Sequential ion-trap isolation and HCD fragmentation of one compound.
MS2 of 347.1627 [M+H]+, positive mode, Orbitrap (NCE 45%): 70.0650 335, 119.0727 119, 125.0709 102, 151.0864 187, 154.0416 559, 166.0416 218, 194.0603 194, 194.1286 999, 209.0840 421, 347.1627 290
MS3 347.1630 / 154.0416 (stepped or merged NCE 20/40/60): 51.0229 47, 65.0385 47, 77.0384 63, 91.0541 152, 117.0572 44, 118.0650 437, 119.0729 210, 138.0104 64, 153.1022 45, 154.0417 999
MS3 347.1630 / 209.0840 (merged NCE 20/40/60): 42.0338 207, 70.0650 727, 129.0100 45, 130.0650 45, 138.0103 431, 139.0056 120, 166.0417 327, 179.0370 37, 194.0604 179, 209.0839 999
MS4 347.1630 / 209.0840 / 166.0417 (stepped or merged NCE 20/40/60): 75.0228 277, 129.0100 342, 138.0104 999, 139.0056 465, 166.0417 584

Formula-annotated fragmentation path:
C18H24ClN4O+, minus C10H15N3O gives C8H9ClN+
C18H24ClN4O+, minus C7H10N2O gives C11H14ClN2+, minus C2H5N gives C9H9ClN+
Which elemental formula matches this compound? C18H23ClN4O. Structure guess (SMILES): CC(C)c1nc(=O)cc(CN2CCN(c3ccccc3Cl)CC2)[nH]1.
